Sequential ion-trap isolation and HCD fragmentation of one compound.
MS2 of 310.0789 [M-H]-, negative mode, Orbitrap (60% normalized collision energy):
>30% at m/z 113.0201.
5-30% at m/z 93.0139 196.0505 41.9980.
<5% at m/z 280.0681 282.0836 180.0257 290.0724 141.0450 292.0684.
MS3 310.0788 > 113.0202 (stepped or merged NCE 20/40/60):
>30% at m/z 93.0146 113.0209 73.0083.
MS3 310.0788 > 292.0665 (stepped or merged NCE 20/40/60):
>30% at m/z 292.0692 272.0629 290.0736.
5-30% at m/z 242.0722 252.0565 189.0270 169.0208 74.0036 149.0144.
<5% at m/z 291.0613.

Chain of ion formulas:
C17H10F2N3O- -(C11H7N3O)-> C6H3F2-
Question: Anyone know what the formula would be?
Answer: C17H11F2N3O
Question: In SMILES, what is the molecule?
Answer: O=C(Nc1cnc(-c2ccccc2)nc1)c1ccc(F)c(F)c1
